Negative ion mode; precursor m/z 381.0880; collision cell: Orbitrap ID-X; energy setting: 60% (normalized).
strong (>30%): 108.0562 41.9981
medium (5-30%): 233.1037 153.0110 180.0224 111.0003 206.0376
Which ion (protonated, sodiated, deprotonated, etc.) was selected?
[M+Cl]-
Suggest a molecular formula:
C17H19ClN4O2
Top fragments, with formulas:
233.1037 C11H13N4O2-; 180.0224 C9H7ClNO-; 153.0110 C8H6ClO-; 108.0562 C5H6N3-; 41.9981 CNO-
Going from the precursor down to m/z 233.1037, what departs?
C6H6Cl2
Which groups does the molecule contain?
amide, benzene ring, pyrimidine, aryl chloride
Annotated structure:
N(c1ccnc(C)n1)C1COCCC1NC(=O)c1ccc(Cl)cc1
Which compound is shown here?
4-chloro-N-[(3S,4S)-3-[(2-methylpyrimidin-4-yl)amino]oxan-4-yl]benzamide
